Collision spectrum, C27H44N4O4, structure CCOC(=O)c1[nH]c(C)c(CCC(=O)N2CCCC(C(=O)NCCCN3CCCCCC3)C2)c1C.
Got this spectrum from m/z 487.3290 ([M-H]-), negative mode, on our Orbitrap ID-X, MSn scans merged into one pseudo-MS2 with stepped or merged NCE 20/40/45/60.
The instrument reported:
[266.2237, 999] = C15H28N3O-,[58.0297, 175] = C2H4NO-,[197.1658, 172] = C11H21N2O-,[44.9977, 78] = CHO2-,[308.2346, 72] = C17H30N3O2-,[487.3286, 59] = C27H43N4O4-,[41.9983, 32] = CNO-,[127.0876, 24] = C6H11N2O-,[41.0031, 23] = C2HO-
